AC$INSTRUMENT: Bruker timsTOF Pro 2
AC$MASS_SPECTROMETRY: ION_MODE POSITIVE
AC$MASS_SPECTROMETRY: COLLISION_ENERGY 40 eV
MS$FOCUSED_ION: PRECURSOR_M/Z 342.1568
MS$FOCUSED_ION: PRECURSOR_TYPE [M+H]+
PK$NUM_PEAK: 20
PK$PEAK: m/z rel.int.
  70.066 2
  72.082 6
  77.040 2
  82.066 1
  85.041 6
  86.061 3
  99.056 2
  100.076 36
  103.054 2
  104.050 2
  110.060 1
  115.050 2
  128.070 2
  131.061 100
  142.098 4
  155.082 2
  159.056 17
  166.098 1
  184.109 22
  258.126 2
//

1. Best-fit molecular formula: C17H19N5O3
2. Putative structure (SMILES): Cc1nnc(C2CN(C(=O)Cc3ccc4cn[nH]c4c3)CC(C)O2)o1
